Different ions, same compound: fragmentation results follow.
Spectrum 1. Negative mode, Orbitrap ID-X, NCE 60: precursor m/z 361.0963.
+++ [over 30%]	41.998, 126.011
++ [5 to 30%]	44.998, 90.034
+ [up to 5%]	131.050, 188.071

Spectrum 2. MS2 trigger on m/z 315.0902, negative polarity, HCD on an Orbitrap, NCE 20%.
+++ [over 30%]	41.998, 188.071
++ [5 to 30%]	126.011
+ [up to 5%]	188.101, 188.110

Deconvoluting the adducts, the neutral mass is 316.0981 from 361.0963 as [M+HCOO]-, 316.0975 from 315.0902 as [M-H]-.
Q: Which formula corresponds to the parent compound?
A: C17H17ClN2O2
Q: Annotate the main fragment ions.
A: from the [M-H]- precursor, 188.071 C11H10NO2-, 41.998 CNO-
Q: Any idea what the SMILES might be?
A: O=C(NCC1(O)CCc2ccccc21)Nc1ccccc1Cl
